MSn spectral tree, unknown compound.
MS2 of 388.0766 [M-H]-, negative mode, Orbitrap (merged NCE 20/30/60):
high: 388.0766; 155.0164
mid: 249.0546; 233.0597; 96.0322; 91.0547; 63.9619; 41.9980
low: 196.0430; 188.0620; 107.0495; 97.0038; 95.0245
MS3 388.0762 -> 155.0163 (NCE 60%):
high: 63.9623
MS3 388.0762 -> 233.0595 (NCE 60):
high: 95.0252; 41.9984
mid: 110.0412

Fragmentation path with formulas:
C18H15FN3O4S- -(C11H8FN3O2)-> C7H7O2S-
1. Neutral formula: C18H16FN3O4S
2. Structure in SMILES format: c1cc(S(=O)(=O)n2ccn(CC(=O)Nc3cccc(F)c3)c2=O)ccc1C
